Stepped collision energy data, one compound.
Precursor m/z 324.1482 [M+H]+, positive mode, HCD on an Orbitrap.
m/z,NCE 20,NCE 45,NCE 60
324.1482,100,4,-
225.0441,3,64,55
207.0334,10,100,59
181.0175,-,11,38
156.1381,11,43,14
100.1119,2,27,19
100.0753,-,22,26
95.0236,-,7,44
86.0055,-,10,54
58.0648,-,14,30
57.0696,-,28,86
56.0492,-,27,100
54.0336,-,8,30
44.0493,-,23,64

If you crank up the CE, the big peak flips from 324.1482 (C14H22N5O2S+) to 56.0492 (C3H6N+).
- Fragment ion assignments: 225.0441 C8H9N4O2S+; 207.0334 C8H7N4OS+; 181.0175 C6H5N4OS+; 156.1381 C9H18NO+; 100.1119 C6H14N+; 100.0753 C5H10NO+; 58.0648 C3H8N+; 57.0696 C4H9+
- Suggest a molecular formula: C14H21N5O2S
- Proposed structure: s1c(NCC2CN(CC(C)C)CCO2)nnc1-c1ccon1
- Common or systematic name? N-{[4-(2-methylpropyl)morpholin-2-yl]methyl}-5-(1,2-oxazol-3-yl)-1,3,4-thiadiazol-2-amine
